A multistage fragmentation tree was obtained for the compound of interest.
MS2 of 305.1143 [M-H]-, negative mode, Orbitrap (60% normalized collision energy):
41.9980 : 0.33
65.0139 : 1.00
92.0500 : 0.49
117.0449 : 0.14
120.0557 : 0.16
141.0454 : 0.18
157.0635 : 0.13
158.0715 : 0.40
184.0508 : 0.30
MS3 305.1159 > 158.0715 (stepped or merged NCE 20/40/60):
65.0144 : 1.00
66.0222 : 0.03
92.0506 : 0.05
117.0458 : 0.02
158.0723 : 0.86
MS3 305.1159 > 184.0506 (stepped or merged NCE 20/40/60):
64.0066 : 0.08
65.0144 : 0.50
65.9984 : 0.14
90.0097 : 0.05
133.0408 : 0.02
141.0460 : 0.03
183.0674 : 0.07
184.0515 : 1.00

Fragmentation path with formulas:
C16H13N6O- -(C7H5N3O)-> C9H8N3-
C16H13N6O- -(C6H7N3)-> C10H6N3O-
{"formula": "C16H14N6O", "smiles": "Nc1c(C(=O)NN=Cc2cccnc2)cnn1-c1ccccc1"}
